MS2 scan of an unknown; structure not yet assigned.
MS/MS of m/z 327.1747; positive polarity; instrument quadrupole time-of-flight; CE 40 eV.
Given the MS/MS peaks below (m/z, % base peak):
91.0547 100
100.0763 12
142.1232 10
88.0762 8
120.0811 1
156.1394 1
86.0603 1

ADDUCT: [M+H]+
FORMULA: C16H26N2O3S
SMILES: CC(C)C(CNS(=O)(=O)Cc1ccccc1)N1CCOCC1
